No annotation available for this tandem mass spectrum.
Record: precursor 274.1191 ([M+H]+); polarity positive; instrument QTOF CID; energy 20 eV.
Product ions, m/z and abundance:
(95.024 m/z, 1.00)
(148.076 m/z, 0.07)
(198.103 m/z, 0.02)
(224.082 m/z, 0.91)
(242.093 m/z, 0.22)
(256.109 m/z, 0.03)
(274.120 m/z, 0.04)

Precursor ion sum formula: C14H16N3O3+
Elemental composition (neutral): C14H15N3O3
Connectivity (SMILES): c1c(CCC(=O)OC)cccc1NC(=O)c1cc[nH]n1
